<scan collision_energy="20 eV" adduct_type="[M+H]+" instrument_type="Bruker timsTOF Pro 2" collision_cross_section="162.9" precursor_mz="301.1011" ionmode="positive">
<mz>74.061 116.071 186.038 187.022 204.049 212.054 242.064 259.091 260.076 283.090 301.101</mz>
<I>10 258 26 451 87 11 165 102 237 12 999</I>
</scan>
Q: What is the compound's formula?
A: C16H16N2O2S
Q: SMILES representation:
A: CC(=O)N1CC(NC(=O)c2cscc2-c2ccccc2)C1
